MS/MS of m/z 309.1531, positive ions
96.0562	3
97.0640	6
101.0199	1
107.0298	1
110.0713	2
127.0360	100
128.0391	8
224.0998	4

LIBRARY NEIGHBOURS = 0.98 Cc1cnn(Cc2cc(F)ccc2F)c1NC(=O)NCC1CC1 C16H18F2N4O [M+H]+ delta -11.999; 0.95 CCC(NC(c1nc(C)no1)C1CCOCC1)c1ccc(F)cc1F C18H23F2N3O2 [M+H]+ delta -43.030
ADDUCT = [M+H]+
FORMULA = C15H18F2N4O
FRAGMENTS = 224.0998 C11H12F2N3+; 127.0360 C7H5F2+
SMILES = Cc1cnn(Cc2cc(F)ccc2F)c1NC(=O)NC(C)C
INSTRUMENT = Bruker timsTOF Pro 2
COLLISION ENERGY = 40 eV
CCS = 172.3
